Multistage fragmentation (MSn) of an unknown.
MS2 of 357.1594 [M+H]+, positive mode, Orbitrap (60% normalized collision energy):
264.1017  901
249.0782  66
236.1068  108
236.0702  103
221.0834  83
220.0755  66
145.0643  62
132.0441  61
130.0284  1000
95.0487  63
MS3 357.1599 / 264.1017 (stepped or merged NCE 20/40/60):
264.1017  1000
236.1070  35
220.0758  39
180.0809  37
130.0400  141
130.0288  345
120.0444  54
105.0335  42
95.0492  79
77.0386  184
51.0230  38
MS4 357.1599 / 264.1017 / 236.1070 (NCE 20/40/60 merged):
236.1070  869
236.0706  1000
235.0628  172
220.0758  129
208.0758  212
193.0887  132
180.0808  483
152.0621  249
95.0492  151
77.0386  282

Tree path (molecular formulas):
C23H21N2O2+, minus C6H7N gives C17H14NO2+, minus CO gives C16H14NO+
Which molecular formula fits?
C23H20N2O2
Candidate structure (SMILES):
CC1Cc2cc(C3Nc4ccccc4C(=O)N3c3ccccc3)ccc2O1
Q: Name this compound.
2-(2-methyl-2,3-dihydro-1-benzofuran-5-yl)-3-phenyl-2,3-dihydro-4(1H)-quinazolinone
